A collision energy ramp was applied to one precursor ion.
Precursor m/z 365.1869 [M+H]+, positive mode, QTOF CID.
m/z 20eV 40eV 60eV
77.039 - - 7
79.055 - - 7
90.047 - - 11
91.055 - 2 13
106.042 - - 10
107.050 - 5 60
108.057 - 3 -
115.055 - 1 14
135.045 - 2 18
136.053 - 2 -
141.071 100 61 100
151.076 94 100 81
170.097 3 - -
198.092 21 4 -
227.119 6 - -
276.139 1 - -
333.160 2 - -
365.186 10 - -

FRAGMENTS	198.092 C13H12NO+, 151.076 C9H11O2+, 141.071 C11H9+, 135.045 C8H7O2+, 115.055 C9H7+, 107.050 C7H7O+, 91.055 C7H7+, 90.047 C7H6+
FORMULA	C22H24N2O3
SMILES	COc1ccc(CNC(=O)N(C)Cc2ccc3ccccc3c2)cc1OC
